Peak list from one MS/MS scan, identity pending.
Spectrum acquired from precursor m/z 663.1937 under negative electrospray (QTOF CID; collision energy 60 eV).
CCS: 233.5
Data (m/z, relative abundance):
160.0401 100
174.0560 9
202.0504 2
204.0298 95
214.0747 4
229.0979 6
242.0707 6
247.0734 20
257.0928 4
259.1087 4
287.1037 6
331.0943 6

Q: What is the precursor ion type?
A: [2M-H]-
Q: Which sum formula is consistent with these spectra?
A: C16H16N2O6
Q: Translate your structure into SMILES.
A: CN1C(=O)c2ccc(C(=O)N3CCOC(CC(=O)O)C3)cc2C1=O
